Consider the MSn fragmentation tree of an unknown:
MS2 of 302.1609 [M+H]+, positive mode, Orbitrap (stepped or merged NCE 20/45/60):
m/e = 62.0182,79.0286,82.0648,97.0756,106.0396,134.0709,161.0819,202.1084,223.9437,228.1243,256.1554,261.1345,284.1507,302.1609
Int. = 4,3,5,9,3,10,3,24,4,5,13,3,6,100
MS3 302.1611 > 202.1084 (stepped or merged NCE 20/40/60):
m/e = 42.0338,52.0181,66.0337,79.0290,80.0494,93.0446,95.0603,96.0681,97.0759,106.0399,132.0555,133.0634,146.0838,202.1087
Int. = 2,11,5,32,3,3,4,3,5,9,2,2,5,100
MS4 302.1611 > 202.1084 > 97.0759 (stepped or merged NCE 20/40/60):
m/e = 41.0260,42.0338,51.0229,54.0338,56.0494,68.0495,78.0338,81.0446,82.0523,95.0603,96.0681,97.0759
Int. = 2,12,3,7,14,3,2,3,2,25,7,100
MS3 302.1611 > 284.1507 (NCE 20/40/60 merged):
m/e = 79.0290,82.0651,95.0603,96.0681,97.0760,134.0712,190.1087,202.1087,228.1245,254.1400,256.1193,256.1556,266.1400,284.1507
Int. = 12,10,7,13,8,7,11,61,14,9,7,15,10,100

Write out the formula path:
C15H20N5O2+ -(C5H8O2)-> C10H12N5+ -(C5H3N3)-> C5H9N2+
C15H20N5O2+ -(H2O)-> C15H18N5O+
Question: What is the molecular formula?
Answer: C15H19N5O2
Question: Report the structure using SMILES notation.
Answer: Cc1cc(C)n(-c2ccc(N3CCCC(C(=O)O)C3)nn2)n1
